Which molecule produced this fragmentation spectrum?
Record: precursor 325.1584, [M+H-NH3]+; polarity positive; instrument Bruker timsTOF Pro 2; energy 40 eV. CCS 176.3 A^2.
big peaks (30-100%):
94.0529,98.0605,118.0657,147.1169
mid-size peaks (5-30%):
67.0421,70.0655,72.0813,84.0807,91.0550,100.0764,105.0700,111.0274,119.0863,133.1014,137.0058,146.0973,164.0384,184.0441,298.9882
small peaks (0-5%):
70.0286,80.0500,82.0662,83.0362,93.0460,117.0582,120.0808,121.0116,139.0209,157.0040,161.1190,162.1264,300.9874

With [M+H-NH3]+ as the ion type, we get M = 325.1584 + 16.0193 = 341.1777.
Elemental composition C16H27N3O3S (+1.1 ppm, RDBE 5), picked from 38 formulas within 10 ppm.
So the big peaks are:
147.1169 C11H15+, loss of C5H10N2O3S
146.0973 C10H12N+, loss of C6H13NO3S
118.0657 C8H8N+, loss of C8H17NO3S
100.0764 C5H10NO+, loss of C11H15NO2S
98.0605 C5H8NO+, loss of C11H17NO2S
Best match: CC1CN(S(=O)(=O)NCC(N)c2ccc(C(C)C)cc2)CCO1 [C16H27N3O3S]
The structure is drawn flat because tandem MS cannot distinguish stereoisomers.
